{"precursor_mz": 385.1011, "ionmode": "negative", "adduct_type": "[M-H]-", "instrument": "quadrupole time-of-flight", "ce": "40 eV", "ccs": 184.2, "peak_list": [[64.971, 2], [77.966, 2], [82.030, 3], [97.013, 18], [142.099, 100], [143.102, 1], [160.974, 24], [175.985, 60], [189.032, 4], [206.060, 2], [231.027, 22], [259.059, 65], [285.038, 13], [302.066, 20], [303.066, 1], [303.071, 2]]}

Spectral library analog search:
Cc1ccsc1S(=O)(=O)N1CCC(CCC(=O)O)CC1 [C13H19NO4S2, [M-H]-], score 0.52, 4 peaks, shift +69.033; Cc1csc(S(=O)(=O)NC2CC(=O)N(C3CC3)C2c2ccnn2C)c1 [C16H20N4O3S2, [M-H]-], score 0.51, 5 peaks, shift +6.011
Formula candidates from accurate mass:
C22H20ClFO3 (-0.3 ppm), C15H22N4O4S2 (+0.3 ppm), C10H15ClF4N10 (-5.7 ppm), C14H15N10O2P (-8.6 ppm), C17H26Cl2F2OS (+8.9 ppm); 162 CHNOPSFCl formulas within 10 ppm
Molecular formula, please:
C15H22N4O4S2
Ion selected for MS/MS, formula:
C15H21N4O4S2-
Major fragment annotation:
259.059 C10H15N2O2S2-, 175.985 C5H6NO2S2-, 142.099 C6H12N3O-
Precursor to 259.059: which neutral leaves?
C5H6N2O2
Connectivity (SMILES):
Cc1ccc(S(=O)(=O)N2CCN(CC(=O)NC(=O)NC3CC3)CC2)s1
